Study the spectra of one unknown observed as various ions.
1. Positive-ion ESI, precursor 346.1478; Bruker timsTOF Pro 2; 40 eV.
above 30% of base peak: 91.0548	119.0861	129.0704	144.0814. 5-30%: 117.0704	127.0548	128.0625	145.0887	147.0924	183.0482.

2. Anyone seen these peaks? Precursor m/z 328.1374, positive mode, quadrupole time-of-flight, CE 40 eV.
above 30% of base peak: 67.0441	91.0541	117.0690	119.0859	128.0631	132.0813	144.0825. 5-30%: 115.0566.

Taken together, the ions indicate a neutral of 345.1405 from 346.1478 as [M+H]+, 345.1407 from 328.1374 as [M+H-H2O]+.
Q: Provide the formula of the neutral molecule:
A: C19H23NO3S
Q: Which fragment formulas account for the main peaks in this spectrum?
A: from the [M+H-H2O]+ precursor, 132.0813 C9H10N+; 128.0631 C10H8+; 119.0859 C9H11+; 117.0690 C9H9+; 91.0541 C7H7+
Q: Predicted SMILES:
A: CC(C)c1ccc(S(=O)(=O)N2CC(O)CC2c2ccccc2)cc1
Q: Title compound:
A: 5-phenyl-1-[4-(propan-2-yl)benzenesulfonyl]pyrrolidin-3-ol
